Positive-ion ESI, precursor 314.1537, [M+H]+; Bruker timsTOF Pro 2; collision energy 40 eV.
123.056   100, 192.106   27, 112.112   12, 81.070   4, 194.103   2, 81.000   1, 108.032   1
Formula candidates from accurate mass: C14H23N3O3S (+1.3 ppm), C13H25ClFNO4 (+2.6 ppm), C11H21F2N3O5 (+4.8 ppm), C11H22ClF2N5O (-5.3 ppm); 34 CHNOPSFCl formulas within 10 ppm
What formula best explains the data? C14H23N3O3S
Loss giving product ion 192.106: C6H6N2O
Write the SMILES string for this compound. CCc1cc(C(=O)N(C)C2CCCCC2S(C)(=O)=O)[nH]n1
Give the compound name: 3-ethyl-N-(2-methanesulfonylcyclohexyl)-N-methyl-1H-pyrazole-5-carboxamide
